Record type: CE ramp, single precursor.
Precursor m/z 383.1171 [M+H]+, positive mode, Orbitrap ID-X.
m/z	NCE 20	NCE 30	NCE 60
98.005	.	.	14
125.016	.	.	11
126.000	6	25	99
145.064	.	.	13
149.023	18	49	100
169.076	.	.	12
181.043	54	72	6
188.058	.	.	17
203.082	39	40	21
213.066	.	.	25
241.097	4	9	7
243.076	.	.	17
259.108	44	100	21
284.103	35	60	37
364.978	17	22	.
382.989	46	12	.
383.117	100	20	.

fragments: 284.103 C15H14N3O3+, 213.066 C12H9N2O2+, 203.082 C11H11N2O2+, 188.058 C10H8N2O2+, 181.043 C8H9N2OS+, 169.076 C11H9N2+, 126.000 C5H4NOS+, 125.016 C5H5N2S+
formula: C19H18N4O3S
smiles: c1(OC)ccccc1-c1ccc(=O)n(C2CN(C(=O)c3scnc3C)C2)n1
